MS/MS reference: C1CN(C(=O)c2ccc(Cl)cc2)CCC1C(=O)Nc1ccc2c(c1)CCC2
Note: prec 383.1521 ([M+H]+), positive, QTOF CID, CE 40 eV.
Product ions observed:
111.0002|100 "C6H4Cl+", 134.0972|35 "C9H12N+", 138.9954|1000 "C7H4ClO+", 184.1132|27 "C13H14N+", 222.0688|115 "C12H13ClNO+"
